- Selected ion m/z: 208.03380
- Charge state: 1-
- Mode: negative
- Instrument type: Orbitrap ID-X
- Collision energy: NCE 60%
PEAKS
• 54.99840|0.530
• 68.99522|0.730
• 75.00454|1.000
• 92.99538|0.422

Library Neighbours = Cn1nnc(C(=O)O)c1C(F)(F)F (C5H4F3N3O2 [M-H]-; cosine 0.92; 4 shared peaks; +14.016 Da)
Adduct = [M-H]-
Candidate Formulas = C6H6F3N3O2 (-0.6 ppm), C11H9ClFN (+1.5 ppm), C7H10F2NO2P (-3.1 ppm), C9H5F2N3O (+4.8 ppm); 5 CHNOPSFCl formulas within 5 ppm
Formula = C6H6F3N3O2
Precursor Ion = C6H5F3N3O2-
Groups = carboxylic acid, trifluoromethyl
Smiles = C(=O)(O)c1nnn(CC)c1C(F)(F)F
